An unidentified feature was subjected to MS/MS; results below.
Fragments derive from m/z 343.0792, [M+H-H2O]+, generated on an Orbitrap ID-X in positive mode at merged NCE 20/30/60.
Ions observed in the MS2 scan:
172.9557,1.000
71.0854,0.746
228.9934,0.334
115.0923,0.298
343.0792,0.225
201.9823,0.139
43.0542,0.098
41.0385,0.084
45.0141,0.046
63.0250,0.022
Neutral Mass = 360.0815
Precursor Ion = C14H18BCl2N2O3+
Fragments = 228.9934 C9H7Cl2N2O+; 172.9557 C7H3Cl2O+; 71.0854 C5H11+
Formula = C14H19BCl2N2O4
Rdbe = 6
Class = Benzenoids > Benzene and substituted derivatives > Benzoic acids and derivatives
Groups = amide; benzene ring; aryl chloride
Smiles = CC(C)CC(NC(=O)CNC(=O)c1cc(Cl)ccc1Cl)B(O)O
Name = Ixazomib
